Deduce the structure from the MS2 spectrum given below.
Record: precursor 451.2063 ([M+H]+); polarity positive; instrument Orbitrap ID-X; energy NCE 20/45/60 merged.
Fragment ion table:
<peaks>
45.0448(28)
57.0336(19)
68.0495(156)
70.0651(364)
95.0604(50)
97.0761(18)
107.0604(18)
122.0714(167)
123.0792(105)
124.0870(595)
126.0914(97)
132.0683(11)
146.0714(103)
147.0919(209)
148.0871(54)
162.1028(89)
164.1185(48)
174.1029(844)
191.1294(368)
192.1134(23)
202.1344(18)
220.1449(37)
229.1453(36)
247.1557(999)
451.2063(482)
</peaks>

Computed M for [M+H]+: 451.2063 - 1.0073 = 450.1990
Taking C21H25F3N6O2 from the 96 candidates at 5 ppm (-0.2 ppm error, RDBE 11).
Annotated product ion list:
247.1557 C13H19N4O+, loss of C8H7F3N2O
191.1294 C10H15N4+, loss of C11H11F3N2O2
174.1029 C10H12N3+, loss of C11H14F3N3O2
147.0919 C9H11N2+, loss of C12H15F3N4O2
146.0714 C8H8N3+, loss of C13H18F3N3O2
126.0914 C7H12NO+, loss of C14H14F3N5O
122.0714 C6H8N3+, loss of C15H18F3N3O2
70.0651 C4H8N+, loss of C17H18F3N5O2; pyrrolinium (proline/pyrrolidine immonium)
68.0495 C4H6N+, loss of C17H20F3N5O2
Cleaved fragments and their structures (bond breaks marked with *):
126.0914 *C1CCN(C(=O)CC)C1
70.0651 *C1CCN(*)C1
68.0495 *C1CCN(*)C1
Class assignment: Organoheterocyclic compounds > Pyridopyrimidines
The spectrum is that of Leniolisib, C21H25F3N6O2, SMILES C1Cc2ncnc(NC3CCN(C(=O)CC)C3)c2CN1c1cnc(OC)c(C(F)(F)F)c1.
